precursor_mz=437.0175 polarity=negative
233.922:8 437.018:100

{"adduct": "[M-H]-", "neutral_mass": "438.0249", "formula": "C18H19BrN2O4S", "fragments": "233.922 C6H5BrNO2S-", "smiles": "COc1ccc(N2CC(CNS(=O)(=O)c3ccc(Br)cc3)CC2=O)cc1", "instrument": "Orbitrap ID-X", "collision_energy": "20% (normalized)"}
